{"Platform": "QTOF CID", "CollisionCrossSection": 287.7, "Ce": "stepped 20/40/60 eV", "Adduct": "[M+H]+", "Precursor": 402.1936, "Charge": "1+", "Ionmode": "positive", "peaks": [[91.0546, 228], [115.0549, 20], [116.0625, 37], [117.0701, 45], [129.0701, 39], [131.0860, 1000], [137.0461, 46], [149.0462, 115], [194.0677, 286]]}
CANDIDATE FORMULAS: C22H28ClN3O2 (-1.7 ppm), C23H23N5O2 (+2.9 ppm), C10H25ClF5N9 (+5.4 ppm), C12H29ClFN9OS (-6.3 ppm); 83 CHNOPSFCl formulas within 10 ppm
FORMULA: C23H23N5O2
DIAGNOSTIC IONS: 91.0546 = benzyl/tropylium
SMILES: c1(=O)ncnc2n(CC(=O)NC(CCCc3ccccc3)c3ccccc3)[nH]cc1-2
